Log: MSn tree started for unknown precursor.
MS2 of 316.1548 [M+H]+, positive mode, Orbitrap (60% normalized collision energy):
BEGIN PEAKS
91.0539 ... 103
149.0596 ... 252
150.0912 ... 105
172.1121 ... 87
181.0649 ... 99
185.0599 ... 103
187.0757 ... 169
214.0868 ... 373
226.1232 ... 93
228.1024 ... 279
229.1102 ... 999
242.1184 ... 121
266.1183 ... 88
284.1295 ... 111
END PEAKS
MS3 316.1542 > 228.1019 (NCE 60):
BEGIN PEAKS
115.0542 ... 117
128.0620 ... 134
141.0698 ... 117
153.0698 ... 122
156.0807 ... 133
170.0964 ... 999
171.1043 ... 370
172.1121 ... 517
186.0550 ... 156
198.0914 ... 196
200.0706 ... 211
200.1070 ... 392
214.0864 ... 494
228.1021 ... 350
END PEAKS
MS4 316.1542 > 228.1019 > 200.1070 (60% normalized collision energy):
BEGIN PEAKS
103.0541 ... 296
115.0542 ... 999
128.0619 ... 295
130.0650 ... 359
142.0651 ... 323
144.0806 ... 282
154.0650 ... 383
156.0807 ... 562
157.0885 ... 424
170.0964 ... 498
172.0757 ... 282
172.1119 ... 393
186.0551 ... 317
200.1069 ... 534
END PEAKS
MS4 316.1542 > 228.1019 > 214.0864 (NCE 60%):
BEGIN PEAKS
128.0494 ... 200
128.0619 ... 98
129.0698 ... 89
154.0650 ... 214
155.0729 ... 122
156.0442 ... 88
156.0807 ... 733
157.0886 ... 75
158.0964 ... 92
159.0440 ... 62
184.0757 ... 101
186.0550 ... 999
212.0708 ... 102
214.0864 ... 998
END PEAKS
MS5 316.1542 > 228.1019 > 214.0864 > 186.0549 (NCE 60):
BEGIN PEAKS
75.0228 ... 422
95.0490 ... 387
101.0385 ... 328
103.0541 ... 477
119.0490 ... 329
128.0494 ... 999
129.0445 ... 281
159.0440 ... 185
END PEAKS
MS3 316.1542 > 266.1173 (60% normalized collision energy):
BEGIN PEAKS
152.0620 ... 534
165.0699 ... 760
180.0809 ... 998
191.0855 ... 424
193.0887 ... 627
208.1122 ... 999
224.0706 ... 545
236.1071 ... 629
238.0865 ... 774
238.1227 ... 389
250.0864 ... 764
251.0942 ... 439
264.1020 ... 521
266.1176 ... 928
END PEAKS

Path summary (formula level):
C18H22NO4+ -(C4H8O2)-> C14H14NO2+ -(CO)-> C13H14NO+
C18H22NO4+ -(C4H8O2)-> C14H14NO2+ -(CH2)-> C13H12NO2+ -(C2H4)-> C11H8NO2+
C18H22NO4+ -(CH6O2)-> C17H16NO2+
Question: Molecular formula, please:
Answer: C18H21NO4
Question: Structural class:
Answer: Alkaloids and derivatives / Cephalotaxus alkaloids
Question: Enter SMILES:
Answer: COC1=CC23CCCN2CCc2cc4c(cc2C3C1O)OCO4
Question: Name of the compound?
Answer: Cephalotaxine
